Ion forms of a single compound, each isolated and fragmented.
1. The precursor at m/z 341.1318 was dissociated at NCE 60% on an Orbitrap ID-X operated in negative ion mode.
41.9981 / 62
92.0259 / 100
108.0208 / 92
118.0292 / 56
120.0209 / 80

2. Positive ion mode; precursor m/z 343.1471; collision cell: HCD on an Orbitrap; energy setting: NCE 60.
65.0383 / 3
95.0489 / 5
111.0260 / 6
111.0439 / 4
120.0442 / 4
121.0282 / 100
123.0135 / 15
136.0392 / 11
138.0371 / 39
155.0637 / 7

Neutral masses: 342.1391 from 341.1318 as [M-H]-, 342.1398 from 343.1471 as [M+H]+.
Question: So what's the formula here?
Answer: C19H22N2O2S
Question: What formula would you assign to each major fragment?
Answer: from the [M+H]+ precursor, 155.0637 C7H11N2S+, 138.0371 C7H8NS+, 136.0392 C7H6NO2+, 123.0135 C6H5NS+, 121.0282 C7H5O2+
Question: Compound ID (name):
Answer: 4-(cyclopentyloxy)-N'-[(5-ethyl-2-thienyl)methylene]benzohydrazide
Question: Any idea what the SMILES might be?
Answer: CCc1ccc(C=NNC(=O)c2ccc(OC3CCCC3)cc2)s1
